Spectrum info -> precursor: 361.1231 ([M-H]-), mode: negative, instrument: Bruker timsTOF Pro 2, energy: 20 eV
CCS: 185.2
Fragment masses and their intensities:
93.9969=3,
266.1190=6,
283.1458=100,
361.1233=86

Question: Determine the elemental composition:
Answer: C18H22N2O4S
Question: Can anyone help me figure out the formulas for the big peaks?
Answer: 283.1458 C17H19N2O2-, 266.1190 C17H16NO2-, 93.9969 CH4NO2S-
Question: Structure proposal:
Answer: CS(=O)(=O)NCC1CCCCN1C(=O)c1cc2ccccc2cc1O
Question: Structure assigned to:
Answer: N-{[1-(3-hydroxynaphthalene-2-carbonyl)piperidin-2-yl]methyl}methanesulfonamide
